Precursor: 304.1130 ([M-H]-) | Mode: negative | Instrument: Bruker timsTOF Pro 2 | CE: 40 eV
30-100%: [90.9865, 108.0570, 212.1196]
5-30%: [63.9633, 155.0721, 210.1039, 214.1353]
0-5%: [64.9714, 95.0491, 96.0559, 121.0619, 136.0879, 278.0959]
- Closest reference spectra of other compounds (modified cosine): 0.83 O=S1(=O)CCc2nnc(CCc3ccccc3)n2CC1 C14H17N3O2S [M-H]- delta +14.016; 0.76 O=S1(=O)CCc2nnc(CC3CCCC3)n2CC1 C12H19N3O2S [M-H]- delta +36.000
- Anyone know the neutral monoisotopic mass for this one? 305.1198
- Molecular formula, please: C15H19N3O2S
- What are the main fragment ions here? 212.1196 C13H14N3-, 108.0570 C5H6N3-, 90.9865 C2H3O2S-
- Write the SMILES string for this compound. O=S1(=O)CCc2nnc(CCCc3ccccc3)n2CC1
- Give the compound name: 3-(3-phenylpropyl)-5H,6H,8H,9H-7lambda6-[1,2,4]triazolo[4,3-d][1,4]thiazepine-7,7-dione
